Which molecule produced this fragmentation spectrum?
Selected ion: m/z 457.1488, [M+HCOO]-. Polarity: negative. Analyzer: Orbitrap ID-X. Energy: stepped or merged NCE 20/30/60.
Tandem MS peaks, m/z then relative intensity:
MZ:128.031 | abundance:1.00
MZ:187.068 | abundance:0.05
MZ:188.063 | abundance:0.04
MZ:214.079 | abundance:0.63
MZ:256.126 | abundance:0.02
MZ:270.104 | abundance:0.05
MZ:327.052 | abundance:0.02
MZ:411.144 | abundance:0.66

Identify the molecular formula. C22H19F3N4O
What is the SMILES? c1c(F)cc(F)cc1NC(=O)C1CCCN(c2ccnc(-c3ccc(F)cc3)n2)C1
Name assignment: N-(3,5-difluorophenyl)-1-[2-(4-fluorophenyl)pyrimidin-4-yl]piperidine-3-carboxamide
